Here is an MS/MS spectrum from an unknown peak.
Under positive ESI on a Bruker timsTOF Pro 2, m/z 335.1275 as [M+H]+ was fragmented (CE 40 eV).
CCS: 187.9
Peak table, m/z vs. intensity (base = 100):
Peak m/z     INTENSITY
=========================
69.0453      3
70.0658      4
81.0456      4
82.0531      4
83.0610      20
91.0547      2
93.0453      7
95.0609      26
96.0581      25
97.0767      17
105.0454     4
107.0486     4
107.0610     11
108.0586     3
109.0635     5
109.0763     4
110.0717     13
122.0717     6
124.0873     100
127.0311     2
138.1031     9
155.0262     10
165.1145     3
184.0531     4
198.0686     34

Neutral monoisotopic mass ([M+H]+): 335.1275 - 1.0073 = 334.1202 Da
Formula: C16H19ClN4O2, +1.7 ppm, RDBE 9 (one of 76 candidates at 10 ppm).
Reading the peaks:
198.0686 C10H13ClNO+, loss of C6H7N3O
155.0262 C8H8ClO+, loss of C8H12N4O
138.1031 C7H12N3+, loss of C9H8ClNO2
124.0873 C6H10N3+, loss of C10H10ClNO2
110.0717 C5H8N3+, loss of C11H12ClNO2
107.0610 C6H7N2+, loss of C10H13ClN2O2
97.0767 C5H9N2+, loss of C11H11ClN2O2
95.0609 C5H7N2+, loss of C11H13ClN2O2
83.0610 C4H7N2+, loss of C12H13ClN2O2
The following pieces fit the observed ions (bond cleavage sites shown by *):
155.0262 *CCOc1ccc(Cl)cc1
124.0873 *CCN(*)c1cnn(C)c1
110.0717 *CN(*)c1cnn(C)c1
83.0610 *c1cnn(C)c1
Spectrum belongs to 4-[2-(4-chlorophenoxy)ethyl]-1-(1-methyl-1H-pyrazol-4-yl)piperazin-2-one (C16H19ClN4O2); structure given as c1cc(Cl)ccc1OCCN1CCN(c2cnn(C)c2)C(=O)C1.
